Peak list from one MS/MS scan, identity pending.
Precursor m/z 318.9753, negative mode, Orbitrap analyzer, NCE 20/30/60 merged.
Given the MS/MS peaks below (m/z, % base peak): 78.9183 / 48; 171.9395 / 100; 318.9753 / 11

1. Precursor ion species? [M-H]-
2. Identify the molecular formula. C10H13BrN2O3S
3. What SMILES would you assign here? CC(C)(C)C(=O)NS(=O)(=O)c1ccc(Br)cn1
